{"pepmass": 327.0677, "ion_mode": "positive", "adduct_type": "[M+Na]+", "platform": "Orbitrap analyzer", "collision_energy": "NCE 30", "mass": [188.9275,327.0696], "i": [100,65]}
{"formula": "C11H11F3N4O3"}
